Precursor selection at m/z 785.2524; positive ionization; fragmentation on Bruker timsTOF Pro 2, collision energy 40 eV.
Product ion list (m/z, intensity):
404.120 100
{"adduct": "[2M+Na]+", "formula": "C18H18F3N3O3"}
